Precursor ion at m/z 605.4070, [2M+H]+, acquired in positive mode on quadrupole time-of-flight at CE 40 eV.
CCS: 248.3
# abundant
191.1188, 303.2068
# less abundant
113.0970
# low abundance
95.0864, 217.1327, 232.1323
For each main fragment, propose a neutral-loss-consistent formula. 303.2068 C18H27N2O2+; 191.1188 C11H15N2O+; 113.0970 C7H13O+
Formula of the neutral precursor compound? C18H26N2O2
Double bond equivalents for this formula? 7
Structural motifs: amide, aniline nitrogen, benzene ring, pyrrolidine
Identify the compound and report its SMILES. CC(Nc1cccc(C(=O)N2CCCC2)c1)C1CCOCC1
